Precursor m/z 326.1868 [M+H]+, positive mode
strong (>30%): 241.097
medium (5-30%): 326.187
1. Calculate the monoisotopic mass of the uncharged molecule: 325.1790
2. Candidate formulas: C19H23N3O2 (+1.5 ppm), C16H27ClF3N (+3.4 ppm), C18H28ClNO2 (-4.1 ppm); 14 CHNOPSFCl formulas within 5 ppm
3. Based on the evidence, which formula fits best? C19H23N3O2
4. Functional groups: amide, tertiary amine, benzene ring, pyridine
5. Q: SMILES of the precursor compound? CCN(CCNC(=O)c1ccc(-c2ccccc2)[nH]c1=O)C1CC1
6. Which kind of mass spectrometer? Orbitrap ID-X
7. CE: NCE 20
